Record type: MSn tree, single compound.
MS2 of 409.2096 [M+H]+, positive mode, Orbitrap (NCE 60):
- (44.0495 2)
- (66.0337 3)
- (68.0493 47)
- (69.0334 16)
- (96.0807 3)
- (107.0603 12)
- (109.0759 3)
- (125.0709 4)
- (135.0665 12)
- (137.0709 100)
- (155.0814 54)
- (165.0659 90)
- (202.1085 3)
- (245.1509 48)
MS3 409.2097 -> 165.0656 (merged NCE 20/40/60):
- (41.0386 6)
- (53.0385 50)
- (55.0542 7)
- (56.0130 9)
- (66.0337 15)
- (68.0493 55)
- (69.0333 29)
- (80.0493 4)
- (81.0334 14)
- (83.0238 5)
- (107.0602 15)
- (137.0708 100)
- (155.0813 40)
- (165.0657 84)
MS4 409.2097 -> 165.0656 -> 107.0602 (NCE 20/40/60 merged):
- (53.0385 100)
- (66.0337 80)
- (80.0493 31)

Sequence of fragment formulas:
C20H25N8O2+ -(C12H16N6)-> C8H9N2O2+ -(C2H2O2)-> C6H7N2+
Q: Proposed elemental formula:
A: C20H24N8O2
Q: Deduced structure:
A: Cc1ncn(CC(=O)N2CC3CN(c4ncnc5c4ncn5C)CC3C2)c(=O)c1C
